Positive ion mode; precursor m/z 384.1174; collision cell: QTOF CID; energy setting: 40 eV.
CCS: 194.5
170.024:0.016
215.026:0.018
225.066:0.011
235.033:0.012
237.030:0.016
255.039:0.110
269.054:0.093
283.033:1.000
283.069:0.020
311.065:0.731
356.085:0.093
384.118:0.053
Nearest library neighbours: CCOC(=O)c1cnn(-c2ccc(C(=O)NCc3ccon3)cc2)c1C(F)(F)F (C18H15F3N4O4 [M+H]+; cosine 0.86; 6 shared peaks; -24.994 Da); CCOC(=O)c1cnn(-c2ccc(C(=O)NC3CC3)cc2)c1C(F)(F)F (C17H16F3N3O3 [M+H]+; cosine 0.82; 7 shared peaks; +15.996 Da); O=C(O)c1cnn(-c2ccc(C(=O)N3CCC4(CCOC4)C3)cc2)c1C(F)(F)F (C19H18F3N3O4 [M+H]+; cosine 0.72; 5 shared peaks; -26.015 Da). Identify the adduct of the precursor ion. [M+H]+. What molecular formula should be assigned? C17H16F3N3O4. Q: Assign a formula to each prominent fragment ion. 356.085 C15H13F3N3O4+; 311.065 C14H10F3N2O3+; 283.033 C12H6F3N2O3+; 269.054 C12H8F3N2O2+. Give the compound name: ethyl 1-[4-(3-hydroxyazetidine-1-carbonyl)phenyl]-5-(trifluoromethyl)-1H-pyrazole-4-carboxylate. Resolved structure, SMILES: CCOC(=O)c1cnn(-c2ccc(C(=O)N3CC(O)C3)cc2)c1C(F)(F)F.
